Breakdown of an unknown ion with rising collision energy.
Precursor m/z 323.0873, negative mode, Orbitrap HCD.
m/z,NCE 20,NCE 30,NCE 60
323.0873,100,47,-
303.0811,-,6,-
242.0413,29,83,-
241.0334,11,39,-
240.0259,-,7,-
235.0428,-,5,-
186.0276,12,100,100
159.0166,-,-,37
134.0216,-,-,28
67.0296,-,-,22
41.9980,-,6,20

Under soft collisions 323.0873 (C13H10F3N6O-) leads; under hard collisions 186.0276 (C7H3F3N3-) leads.
Which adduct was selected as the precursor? [M-H]-
Neutral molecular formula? C13H11F3N6O
Compound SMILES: O=C(Cn1ccnc1)NCc1nnc2cc(C(F)(F)F)ccn12
